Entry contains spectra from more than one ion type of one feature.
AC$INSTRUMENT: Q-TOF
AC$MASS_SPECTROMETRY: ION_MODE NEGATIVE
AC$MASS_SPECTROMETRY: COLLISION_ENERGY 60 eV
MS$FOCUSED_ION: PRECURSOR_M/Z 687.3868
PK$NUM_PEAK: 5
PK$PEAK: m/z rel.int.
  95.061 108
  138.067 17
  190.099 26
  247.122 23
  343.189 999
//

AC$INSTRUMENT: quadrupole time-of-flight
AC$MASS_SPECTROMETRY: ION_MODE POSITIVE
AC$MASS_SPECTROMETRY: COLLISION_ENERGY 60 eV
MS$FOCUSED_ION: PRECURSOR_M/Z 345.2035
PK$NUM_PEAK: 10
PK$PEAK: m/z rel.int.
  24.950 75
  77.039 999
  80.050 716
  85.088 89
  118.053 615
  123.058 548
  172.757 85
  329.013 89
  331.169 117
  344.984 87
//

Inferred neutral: 344.1970 from 687.3868 as [2M-H]-, 344.1962 from 345.2035 as [M+H]+
Question: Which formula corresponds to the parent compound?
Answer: C17H24N6O2
Question: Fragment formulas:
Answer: from the [M+H]+ precursor, 123.058 C6H7N2O+; 118.053 C7H6N2+; 85.088 C5H11N+; 80.050 C5H6N+
Question: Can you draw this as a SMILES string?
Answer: Cc1[nH]nc(C(=O)NCC2CCC(=O)N(C)C2c2cnn(C)c2)c1C
